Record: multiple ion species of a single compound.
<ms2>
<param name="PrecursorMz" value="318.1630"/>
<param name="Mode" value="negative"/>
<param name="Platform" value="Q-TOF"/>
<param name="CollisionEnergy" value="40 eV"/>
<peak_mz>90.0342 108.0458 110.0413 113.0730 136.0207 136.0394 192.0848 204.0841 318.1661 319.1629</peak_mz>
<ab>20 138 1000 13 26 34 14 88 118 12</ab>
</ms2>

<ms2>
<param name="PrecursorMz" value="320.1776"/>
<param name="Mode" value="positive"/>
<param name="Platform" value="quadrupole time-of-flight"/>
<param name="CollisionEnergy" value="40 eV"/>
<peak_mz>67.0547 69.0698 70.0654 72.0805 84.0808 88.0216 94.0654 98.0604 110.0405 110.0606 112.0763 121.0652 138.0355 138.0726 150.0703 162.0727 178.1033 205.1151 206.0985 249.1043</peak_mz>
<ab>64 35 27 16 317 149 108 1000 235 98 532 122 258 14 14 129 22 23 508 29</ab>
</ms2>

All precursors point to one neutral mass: 319.1703 from 318.1630 as [M-H]-, 319.1703 from 320.1776 as [M+H]+.
- Predicted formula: C17H22FN3O2
- Write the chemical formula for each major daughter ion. from the [M-H]- precursor, 204.0841 C12H11FNO-, 136.0394 C7H6NO2-, 110.0413 C6H5FN-, 108.0458 C6H6NO-
- Name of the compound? N-(4-fluorophenyl)-1-(pyrrolidine-1-carbonyl)piperidine-4-carboxamide
- Top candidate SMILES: c1(F)ccc(NC(=O)C2CCN(C(=O)N3CCCC3)CC2)cc1
